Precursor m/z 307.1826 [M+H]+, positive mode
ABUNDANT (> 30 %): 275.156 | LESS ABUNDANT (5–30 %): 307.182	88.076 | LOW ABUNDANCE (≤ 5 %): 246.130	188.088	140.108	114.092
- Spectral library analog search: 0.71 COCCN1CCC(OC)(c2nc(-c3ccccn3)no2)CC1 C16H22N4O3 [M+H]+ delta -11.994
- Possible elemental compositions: C17H23FN2O2 (+3.2 ppm), C20H22N2O (+6.9 ppm), C12H23F5N2O (+7.4 ppm), C12H26N4O3S (+9.0 ppm); 20 CHNOPSFCl formulas within 10 ppm
- MolecularFormula: C17H23FN2O2
- Annotated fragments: 275.156 C16H20FN2O+, 88.076 C4H10NO+
- What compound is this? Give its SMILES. COC(CN1CCC(c2c[nH]c3cc(F)ccc23)CC1)OC
- MS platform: Bruker timsTOF Pro 2
- Energy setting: 20 eV
